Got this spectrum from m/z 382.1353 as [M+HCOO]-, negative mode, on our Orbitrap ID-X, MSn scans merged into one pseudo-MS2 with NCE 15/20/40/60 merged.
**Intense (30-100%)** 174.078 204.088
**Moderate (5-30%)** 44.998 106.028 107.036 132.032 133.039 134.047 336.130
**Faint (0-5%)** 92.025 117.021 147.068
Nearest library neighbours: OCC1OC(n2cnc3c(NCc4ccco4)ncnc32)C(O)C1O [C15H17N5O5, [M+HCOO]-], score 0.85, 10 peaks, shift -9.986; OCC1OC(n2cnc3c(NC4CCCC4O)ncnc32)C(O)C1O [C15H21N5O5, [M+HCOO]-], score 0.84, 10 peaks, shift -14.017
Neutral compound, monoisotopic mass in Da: 337.1386
Molecular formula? C14H19N5O5
Annotate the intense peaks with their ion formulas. 336.130 C14H18N5O5-; 204.088 C9H10N5O-; 174.078 C8H8N5-; 147.068 C7H7N4-; 134.047 C5H4N5-; 133.039 C5H3N5-; 132.032 C5H2N5-; 117.021 C5HN4-
Assign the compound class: Nucleosides, nucleotides, and analogues > Purine nucleosides
Which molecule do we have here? Tecadenoson
Proposed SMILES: OCC1OC(n2cnc3c(NC4CCOC4)ncnc32)C(O)C1O
